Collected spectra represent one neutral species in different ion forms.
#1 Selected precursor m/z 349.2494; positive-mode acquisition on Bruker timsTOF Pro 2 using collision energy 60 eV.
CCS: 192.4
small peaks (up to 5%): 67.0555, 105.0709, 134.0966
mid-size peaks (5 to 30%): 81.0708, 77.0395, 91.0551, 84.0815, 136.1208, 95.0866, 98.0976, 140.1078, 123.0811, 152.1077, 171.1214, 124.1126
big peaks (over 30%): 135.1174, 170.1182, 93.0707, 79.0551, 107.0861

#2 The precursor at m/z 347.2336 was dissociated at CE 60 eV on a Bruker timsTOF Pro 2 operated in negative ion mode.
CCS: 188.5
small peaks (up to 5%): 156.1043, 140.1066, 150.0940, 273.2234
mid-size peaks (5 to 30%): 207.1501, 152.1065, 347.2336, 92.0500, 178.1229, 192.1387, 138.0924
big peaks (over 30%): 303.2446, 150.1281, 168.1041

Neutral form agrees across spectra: 348.2421 from 349.2494 as [M+H]+, 348.2409 from 347.2336 as [M-H]-.
Elemental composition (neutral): C20H32N2O3. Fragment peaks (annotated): from the [M-H]- precursor, 303.2446 C19H31N2O-, 207.1501 C12H19N2O-, 168.1041 C9H14NO2-, 152.1065 C9H14NO-, 150.1281 C10H16N-. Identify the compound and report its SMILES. O=C(O)CCC1CCCCN1CC(=O)NC1C2CC3CC(C2)CC1C3.
